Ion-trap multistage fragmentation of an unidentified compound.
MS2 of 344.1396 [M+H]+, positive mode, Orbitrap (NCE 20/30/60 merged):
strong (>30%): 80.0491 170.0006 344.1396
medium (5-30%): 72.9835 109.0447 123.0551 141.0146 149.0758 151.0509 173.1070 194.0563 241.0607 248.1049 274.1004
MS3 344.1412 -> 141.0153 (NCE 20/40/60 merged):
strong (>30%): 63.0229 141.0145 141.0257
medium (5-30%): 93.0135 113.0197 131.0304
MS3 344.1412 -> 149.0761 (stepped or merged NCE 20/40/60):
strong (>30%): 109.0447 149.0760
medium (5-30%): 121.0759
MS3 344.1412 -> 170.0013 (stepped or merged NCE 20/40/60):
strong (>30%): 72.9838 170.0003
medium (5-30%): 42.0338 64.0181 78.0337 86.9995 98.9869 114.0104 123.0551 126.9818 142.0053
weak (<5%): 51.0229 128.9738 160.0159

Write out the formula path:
C18H19FN3O3+ -(C8H9N3O3)-> C10H10F+
Q: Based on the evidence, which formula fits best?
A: C18H18FN3O3
Q: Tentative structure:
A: O=C(C(c1ccc(F)cc1)C1CC1)N1CCc2c([nH]c(=O)[nH]c2=O)C1
